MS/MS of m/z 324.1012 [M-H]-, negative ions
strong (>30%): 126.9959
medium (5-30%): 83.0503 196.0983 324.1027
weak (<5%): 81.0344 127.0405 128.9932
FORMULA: C16H20ClNO4
PRECURSOR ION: C16H19ClNO4-
FRAGMENTS: 196.0983 C10H14NO3-; 126.9959 C6H4ClO-; 83.0503 C5H7O-; 81.0344 C5H5O-
NAME: 6-[3-(3-chlorophenoxy)pyrrolidin-1-yl]-6-oxohexanoic acid
SMILES: c1ccc(OC2CCN(C(=O)CCCCC(=O)O)C2)cc1Cl
INSTRUMENT: Bruker timsTOF Pro 2
COLLISION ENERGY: stepped 20/40/60 eV
CCS: 175.7
